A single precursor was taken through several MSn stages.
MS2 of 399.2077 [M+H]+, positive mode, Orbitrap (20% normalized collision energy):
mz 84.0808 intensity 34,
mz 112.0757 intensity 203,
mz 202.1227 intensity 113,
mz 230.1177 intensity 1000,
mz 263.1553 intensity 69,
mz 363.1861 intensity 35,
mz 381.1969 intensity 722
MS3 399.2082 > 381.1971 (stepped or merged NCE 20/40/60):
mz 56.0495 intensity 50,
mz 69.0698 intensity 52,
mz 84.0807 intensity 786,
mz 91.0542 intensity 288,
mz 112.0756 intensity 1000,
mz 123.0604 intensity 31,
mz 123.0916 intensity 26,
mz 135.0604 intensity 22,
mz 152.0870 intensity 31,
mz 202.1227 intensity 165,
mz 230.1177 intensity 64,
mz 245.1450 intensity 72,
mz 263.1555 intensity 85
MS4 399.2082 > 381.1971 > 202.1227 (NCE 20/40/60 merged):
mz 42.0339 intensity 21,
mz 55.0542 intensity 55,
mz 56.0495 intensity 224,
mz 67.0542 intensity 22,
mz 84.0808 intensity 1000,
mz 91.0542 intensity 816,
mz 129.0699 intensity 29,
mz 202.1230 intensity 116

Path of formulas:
C23H28FN2O3+ -(H2O)-> C23H26FN2O2+ -(C10H10FNO)-> C13H16NO+
1. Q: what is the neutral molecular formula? C23H27FN2O3
2. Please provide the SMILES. CC(O)(CNC(=O)C1CCCN(C(=O)Cc2ccccc2)C1)c1ccc(F)cc1
